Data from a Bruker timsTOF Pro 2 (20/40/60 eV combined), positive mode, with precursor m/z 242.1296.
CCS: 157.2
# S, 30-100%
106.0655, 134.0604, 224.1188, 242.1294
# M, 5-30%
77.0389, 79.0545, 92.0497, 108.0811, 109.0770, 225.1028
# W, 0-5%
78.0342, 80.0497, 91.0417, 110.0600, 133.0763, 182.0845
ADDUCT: [M+H]+
FORMULA: C14H15N3O
FRAGMENTS: 225.1028 C14H13N2O+, 224.1188 C14H14N3+, 134.0604 C8H8NO+, 109.0770 C6H9N2+, 108.0811 C7H10N+, 106.0655 C7H8N+, 92.0497 C6H6N+, 77.0389 C6H5+
GROUPS: amide, pyridine
SMILES: Cc1ccc(NC(=O)c2ccc(C)nc2C)nc1
NAME: 2,6-dimethyl-N-(5-methylpyridin-2-yl)pyridine-3-carboxamide
